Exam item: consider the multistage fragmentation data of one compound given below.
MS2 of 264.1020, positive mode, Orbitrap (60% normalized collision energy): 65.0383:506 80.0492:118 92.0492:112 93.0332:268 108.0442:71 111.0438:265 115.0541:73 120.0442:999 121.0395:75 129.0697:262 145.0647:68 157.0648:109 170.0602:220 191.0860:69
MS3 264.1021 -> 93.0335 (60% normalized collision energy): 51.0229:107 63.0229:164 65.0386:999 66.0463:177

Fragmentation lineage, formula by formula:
C17H14NO2+ -(C11H9NO)-> C6H5O+
- Anyone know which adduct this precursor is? [M+H]+
- Which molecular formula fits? C17H13NO2
- What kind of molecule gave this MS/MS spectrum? Naphthalenes / Naphthols and derivatives
- Report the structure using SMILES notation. Oc1ccccc1N=Cc1c(O)ccc2ccccc12
- Name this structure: HAMNO
